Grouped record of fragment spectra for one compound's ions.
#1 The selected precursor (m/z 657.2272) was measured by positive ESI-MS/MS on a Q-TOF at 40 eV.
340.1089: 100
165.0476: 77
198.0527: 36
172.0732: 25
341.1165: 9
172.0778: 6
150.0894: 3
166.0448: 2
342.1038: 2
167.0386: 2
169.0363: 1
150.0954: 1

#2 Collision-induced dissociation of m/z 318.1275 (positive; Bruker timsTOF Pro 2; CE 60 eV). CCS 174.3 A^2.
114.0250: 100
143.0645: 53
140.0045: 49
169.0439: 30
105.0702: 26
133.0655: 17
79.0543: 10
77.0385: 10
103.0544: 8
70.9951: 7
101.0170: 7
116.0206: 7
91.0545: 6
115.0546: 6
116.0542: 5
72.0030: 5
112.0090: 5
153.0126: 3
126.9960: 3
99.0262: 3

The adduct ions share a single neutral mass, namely 317.1190 from 657.2272 as [2M+Na]+; 317.1202 from 318.1275 as [M+H]+.
Question: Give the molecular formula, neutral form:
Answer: C16H19N3O2S
Question: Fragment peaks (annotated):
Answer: from the [2M+Na]+ precursor, 340.1089 C16H19N3NaO2S+, 198.0527 C10H9NNaO2+, 172.0732 C9H11NNaO+
Question: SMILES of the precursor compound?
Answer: CCCc1csc(NC(=O)NC2c3ccccc3CC2O)n1
